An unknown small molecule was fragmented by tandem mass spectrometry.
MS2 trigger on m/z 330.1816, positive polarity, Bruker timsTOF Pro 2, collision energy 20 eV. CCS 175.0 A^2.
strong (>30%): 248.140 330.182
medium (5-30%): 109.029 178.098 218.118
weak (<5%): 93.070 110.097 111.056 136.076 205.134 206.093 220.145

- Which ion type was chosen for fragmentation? [M+H]+
- Formula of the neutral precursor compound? C18H23N3O3
- What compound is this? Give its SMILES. Cc1ccoc1C(=O)N1CC2CCCC2(c2nc(C(C)C)no2)C1
